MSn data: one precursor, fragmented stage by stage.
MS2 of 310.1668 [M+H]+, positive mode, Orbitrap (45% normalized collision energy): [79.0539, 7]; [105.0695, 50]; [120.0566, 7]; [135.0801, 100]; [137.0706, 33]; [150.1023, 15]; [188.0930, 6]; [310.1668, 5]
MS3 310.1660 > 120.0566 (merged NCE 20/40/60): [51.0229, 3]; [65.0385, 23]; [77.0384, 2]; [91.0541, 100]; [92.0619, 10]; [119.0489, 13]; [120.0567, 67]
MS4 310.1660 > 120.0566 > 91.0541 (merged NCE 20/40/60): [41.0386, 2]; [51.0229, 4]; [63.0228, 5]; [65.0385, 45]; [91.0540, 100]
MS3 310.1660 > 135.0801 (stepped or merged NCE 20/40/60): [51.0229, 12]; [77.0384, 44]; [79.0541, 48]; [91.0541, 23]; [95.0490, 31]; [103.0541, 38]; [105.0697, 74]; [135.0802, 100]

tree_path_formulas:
C17H20N5O+ -(C9H12N5)-> C8H8O+ -(CHO)-> C7H7+
C17H20N5O+ -(C8H9N5)-> C9H11O+
Formula	C17H19N5O
Smiles	COc1ccccc1CCNc1cc(-n2cc(C)cn2)ncn1
